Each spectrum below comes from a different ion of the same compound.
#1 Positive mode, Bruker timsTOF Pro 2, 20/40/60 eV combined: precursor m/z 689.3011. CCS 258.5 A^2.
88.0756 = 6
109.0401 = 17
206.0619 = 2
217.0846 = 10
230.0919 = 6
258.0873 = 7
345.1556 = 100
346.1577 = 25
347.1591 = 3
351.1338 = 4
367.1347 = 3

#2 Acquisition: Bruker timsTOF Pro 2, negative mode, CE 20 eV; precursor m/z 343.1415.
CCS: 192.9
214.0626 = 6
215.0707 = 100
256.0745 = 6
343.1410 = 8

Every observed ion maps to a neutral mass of 344.1469 from 689.3011 as [2M+H]+; 344.1488 from 343.1415 as [M-H]-.
- Formula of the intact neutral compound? C17H20N4O4
- Annotate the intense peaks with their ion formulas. from the [M-H]- precursor, 256.0745 C13H10N3O3-, 214.0626 C11H8N3O2-
- Annotated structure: Cn1cc(C(=O)Nc2ccc(OCC(=O)N3CCOCC3)cc2)cn1
- Which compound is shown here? 1-methyl-N-{4-[2-(morpholin-4-yl)-2-oxoethoxy]phenyl}-1H-pyrazole-4-carboxamide
